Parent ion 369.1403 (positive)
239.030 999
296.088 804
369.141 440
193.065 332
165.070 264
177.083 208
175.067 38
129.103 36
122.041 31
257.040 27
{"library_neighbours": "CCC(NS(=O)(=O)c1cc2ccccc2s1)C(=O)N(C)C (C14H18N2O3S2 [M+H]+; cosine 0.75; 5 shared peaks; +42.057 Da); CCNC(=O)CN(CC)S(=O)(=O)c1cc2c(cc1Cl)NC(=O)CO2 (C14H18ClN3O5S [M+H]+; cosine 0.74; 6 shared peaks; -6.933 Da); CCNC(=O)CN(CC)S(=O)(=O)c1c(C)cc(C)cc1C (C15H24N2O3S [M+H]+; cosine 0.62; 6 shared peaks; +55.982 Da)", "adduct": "[M+H]+", "neutral_mass": "368.1318", "candidate_formulas": "C11H25ClN8S2 (-0.5 ppm), C12H20F3N6O2P (-2.0 ppm), C16H21FN4O3S (+3.2 ppm), C17H30Cl2O2S (-3.6 ppm), C18H19F3N2O3 (-4.8 ppm); 104 CHNOPSFCl formulas within 10 ppm", "formula": "C16H21FN4O3S", "groups": "amide, sulfonamide, benzene ring, pyrazole, aryl fluoride", "smiles": "CCNC(=O)CN(CC)S(=O)(=O)c1cnn(-c2ccc(F)cc2)c1C", "instrument": "Bruker timsTOF Pro 2", "collision_energy": "20 eV", "ccs": "187.0"}
